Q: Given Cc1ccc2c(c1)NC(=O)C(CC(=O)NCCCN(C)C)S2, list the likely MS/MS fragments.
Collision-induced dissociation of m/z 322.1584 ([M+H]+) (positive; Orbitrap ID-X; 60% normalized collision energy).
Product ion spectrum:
**large** 91.054, 110.023, 138.055, 178.032
**medium** 58.065, 86.096, 93.069, 109.065, 118.064, 119.060, 121.064, 150.037, 202.032, 220.043
**small** 185.071, 259.091
